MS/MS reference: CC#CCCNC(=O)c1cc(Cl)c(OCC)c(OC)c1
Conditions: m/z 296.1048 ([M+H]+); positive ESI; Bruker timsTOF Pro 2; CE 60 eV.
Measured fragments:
>30%:
79.0184; 85.9924; 99.0000; 113.9871; 129.0104; 141.9822; 157.0056; 185.0005
5-30%:
88.9796; 94.0421; 111.0002; 143.9981
Ion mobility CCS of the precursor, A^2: 170.5
